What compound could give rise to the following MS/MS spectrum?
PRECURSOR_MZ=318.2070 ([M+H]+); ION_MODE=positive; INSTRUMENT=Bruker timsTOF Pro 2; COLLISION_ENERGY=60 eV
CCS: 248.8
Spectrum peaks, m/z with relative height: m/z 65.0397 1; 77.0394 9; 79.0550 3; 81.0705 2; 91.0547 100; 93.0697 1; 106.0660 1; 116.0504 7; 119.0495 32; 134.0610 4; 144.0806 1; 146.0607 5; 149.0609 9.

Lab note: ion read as [M+H]+, so M = 318.2070 - 1.0073 = 317.1997 Da.
Mass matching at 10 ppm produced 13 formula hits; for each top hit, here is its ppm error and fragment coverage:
C12H27N7OS -0.2 ppm, 71%
C19H27NO3 +2.0 ppm, 98%
C17H24FN5 -5.8 ppm, 71%
Since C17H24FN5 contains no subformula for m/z 149.0609, and C19H27NO3 yields C9H9O2+, the latter is preferred.
The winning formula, C19H27NO3, shows a +2.0 ppm deviation and RDBE 7.
Key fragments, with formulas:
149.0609 C9H9O2+, loss of C10H19NO
146.0607 C9H8NO+, loss of C10H20O2
134.0610 C8H8NO+, loss of C11H20O2
119.0495 C8H7O+, loss of C11H21NO2
116.0504 C8H6N+, loss of C11H22O3
91.0547 C7H7+, loss of C12H21NO3; benzyl/tropylium
77.0394 C6H5+, loss of C13H23NO3; phenyl
Fragment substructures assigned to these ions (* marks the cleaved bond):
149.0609 *C(=O)c1ccccc1COC
119.0495 *c1ccccc1COC
91.0547 *Cc1ccccc1*
77.0394 *c1ccccc1*
What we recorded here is 2-{1-[2-(methoxymethyl)benzoyl]pyrrolidin-2-yl}cyclohexan-1-ol, with formula C19H27NO3 and SMILES C1CCCC(C2CCCN2C(=O)c2ccccc2COC)C1O.
